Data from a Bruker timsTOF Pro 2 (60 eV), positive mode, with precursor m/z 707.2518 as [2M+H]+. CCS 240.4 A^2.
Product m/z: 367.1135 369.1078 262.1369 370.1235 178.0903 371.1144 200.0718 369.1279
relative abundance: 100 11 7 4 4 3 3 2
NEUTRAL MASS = 353.1209
FORMULA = C16H20FN3O3S
SMILES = COc1ccc(CS(=O)(=O)Cc2nnc(C3CCC3)n2C)cc1F
NAME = 3-cyclobutyl-5-{[(3-fluoro-4-methoxyphenyl)methanesulfonyl]methyl}-4-methyl-4H-1,2,4-triazole
